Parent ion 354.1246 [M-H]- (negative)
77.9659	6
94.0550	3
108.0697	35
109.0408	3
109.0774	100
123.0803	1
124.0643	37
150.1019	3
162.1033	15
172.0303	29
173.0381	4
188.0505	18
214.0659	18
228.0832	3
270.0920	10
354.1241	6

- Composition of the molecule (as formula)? C14H21N5O4S
- Annotate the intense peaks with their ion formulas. 214.0659 C8H12N3O2S-; 109.0774 C6H9N2-; 108.0697 C6H8N2-
- Identify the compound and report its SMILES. Cc1noc(C2CCC(CNS(=O)(=O)c3c[nH]c(C(C)C)n3)O2)n1
- Which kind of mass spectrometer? Bruker timsTOF Pro 2
- Energy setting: 40 eV
- Collision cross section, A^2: 178.8
